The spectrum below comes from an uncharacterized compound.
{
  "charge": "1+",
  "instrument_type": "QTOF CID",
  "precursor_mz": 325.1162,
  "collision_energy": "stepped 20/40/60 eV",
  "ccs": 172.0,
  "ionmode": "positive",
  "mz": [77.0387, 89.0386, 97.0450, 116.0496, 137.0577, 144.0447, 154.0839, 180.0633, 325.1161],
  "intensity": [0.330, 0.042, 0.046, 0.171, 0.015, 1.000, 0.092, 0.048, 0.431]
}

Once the [M+H]+ adduct is accounted for, M = 325.1162 - 1.0073 = 324.1089 Da.
63 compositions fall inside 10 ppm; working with C16H15F3N2O2 (+1.1 ppm; RDBE 9).
Reading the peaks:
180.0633 C7H9F3NO+, loss of C9H7NO
154.0839 C6H11F3N+, loss of C10H5NO2
144.0447 C9H6NO+, loss of C7H10F3NO
116.0496 C8H6N+, loss of C8H10F3NO2
97.0450 C6H6F+, loss of C10H10F2N2O2
77.0387 C6H5+, loss of C10H11F3N2O2; phenyl
Match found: C16H15F3N2O2 / O=C(c1cc(-c2ccccc2)no1)N1CCCC(C(F)(F)F)C1
